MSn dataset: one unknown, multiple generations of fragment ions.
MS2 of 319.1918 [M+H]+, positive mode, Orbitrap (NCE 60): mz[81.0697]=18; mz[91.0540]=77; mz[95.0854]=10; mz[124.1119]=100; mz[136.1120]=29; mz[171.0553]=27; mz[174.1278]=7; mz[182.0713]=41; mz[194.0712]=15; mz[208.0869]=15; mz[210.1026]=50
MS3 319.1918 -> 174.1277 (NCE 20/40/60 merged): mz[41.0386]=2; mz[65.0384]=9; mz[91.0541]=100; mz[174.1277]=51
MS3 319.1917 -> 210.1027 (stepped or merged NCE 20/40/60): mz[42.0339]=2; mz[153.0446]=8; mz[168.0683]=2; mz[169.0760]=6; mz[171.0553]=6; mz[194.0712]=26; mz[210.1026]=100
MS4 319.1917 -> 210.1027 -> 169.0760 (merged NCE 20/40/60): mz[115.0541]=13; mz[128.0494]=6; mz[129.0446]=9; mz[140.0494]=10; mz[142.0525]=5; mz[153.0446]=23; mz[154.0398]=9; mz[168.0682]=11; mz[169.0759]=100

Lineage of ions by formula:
C20H23N4+ -(C7H11N)-> C13H12N3+ -(C2H3N)-> C11H9N2+
Molecular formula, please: C20H22N4
Structure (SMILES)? N#Cc1cc(N2CC(N3CC4CCCC4C3)C2)nc2ccccc12
